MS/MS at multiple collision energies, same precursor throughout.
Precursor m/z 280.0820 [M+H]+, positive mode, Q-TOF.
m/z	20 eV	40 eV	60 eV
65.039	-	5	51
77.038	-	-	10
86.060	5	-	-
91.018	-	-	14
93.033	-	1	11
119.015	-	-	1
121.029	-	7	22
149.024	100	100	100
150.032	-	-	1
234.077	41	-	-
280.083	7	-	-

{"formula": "C13H13NO6", "smiles": "O=C(NC1CCOC1C(=O)O)c1cccc2c1OCO2"}
